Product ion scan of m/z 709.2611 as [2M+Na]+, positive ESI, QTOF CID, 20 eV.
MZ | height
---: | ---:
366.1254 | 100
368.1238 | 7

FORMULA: C18H21N3O2S
PRECURSOR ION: C36H42N6NaO4S2+
